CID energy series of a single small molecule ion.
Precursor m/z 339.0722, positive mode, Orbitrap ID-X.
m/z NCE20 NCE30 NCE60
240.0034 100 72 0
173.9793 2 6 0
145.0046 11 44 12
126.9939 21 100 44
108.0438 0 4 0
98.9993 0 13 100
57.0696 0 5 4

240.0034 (C8H6ClF3NO2+) is most intense at low collision energy but is overtaken by 98.9993 (C5H4Cl+) at high collision energy.
Question: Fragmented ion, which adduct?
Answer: [M+H]+
Question: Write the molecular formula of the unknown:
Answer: C13H14ClF3N2O3
Question: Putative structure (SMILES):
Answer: CCC(C)NC(=O)NC1(C(F)(F)F)Oc2ccc(Cl)cc2O1
Question: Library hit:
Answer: N-(sec-butyl)-N'-[5-chloro-2-(trifluoromethyl)-1,3-benzodioxol-2-yl]urea
